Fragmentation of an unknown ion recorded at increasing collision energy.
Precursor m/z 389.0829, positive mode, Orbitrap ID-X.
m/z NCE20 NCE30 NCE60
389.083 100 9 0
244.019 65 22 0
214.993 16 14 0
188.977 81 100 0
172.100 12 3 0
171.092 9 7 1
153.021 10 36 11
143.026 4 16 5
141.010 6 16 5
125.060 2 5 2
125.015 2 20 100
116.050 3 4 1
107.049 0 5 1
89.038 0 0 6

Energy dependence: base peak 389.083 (C18H18ClN4O2S+) at low CE -> 125.015 (C7H6Cl+) at high CE.
ADDUCT: [M+H]+
FORMULA: C18H17ClN4O2S
SMILES: Cc1ccc(Cl)cc1S(=O)(=O)N1CC(n2cc(-c3ccccc3)nn2)C1
